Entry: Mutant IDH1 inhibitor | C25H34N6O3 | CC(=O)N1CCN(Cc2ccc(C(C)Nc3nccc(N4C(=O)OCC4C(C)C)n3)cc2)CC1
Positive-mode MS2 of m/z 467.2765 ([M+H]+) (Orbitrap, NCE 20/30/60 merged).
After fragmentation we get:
- Dominant [>30%]: 245.165 [C15H21N2O+]	117.070 [C9H9+]
- Intermediate [5-30%]: 467.276 [C25H35N6O3+]	339.182 [C19H23N4O2+]	223.119 [C10H15N4O2+]	115.054 [C9H7+]	111.066
- Minor [<5%]: 179.129 [C9H15N4+]	138.102	127.087 [C6H11N2O+]	123.066 [C5H7N4+]	110.071	91.054 [C7H7+]
